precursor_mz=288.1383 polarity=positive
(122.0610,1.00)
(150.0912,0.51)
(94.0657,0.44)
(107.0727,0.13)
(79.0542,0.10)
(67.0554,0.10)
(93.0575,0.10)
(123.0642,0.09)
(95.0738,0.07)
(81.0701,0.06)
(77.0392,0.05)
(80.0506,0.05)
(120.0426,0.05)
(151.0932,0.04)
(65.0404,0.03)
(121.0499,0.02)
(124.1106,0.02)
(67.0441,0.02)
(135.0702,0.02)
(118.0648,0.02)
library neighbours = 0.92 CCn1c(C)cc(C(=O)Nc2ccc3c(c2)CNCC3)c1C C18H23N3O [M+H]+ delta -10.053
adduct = [M+H]+
formula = C12H21N3O3S
fragments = 150.0912 C9H12NO+, 122.0610 C7H8NO+, 107.0727 C7H9N+, 94.0657 C6H8N+, 79.0542 C6H7+
smiles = CCn1c(C)cc(C(=O)NCC(C)S(N)(=O)=O)c1C
instrument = Bruker timsTOF Pro 2
collision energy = 60 eV
ccs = 165.9
